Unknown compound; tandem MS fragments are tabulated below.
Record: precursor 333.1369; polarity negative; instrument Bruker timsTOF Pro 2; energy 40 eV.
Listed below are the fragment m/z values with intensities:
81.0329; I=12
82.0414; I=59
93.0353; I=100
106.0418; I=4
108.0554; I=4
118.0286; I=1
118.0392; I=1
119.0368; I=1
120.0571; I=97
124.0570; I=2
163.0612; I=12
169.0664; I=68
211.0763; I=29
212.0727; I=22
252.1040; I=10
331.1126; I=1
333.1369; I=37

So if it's [M-H]-, the molecule itself is 333.1369 + 1.0073 = 334.1442 Da.
Entry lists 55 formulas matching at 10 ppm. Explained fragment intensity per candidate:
C16H19FN4O3 +0.2 ppm, 100%
C14H21F3N4S +0.8 ppm, 100%
C19H18N4O2 +3.6 ppm, 99%
C9H16F2N10O2 +4.8 ppm, 100%
Equal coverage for C19H18N4O2 and C16H19FN4O3 in the MS/MS; the formula we report is C19H18N4O2 (+3.6 ppm, RDBE 13).
The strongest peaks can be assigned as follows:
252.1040 C16H14NO2-, loss of C3H3N3
212.0727 C13H10NO2-, loss of C6H7N3
211.0763 C14H11O2-, loss of C5H6N4
169.0664 C12H9O-, loss of C7H8N4O
163.0612 C7H7N4O-, loss of C12H10O
120.0571 C6H6N3-, loss of C13H11NO2
93.0353 C6H5O-, loss of C13H12N4O
82.0414 C3H4N3-, loss of C16H13NO2
81.0329 C5H5O-, loss of C14H12N4O
Matched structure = 4-phenoxy-N-{5H,6H,7H,8H-[1,2,4]triazolo[1,5-a]pyridin-6-yl}benzamide, C19H18N4O2, c1cc(Oc2ccccc2)ccc1C(=O)NC1CCc2ncnn2C1
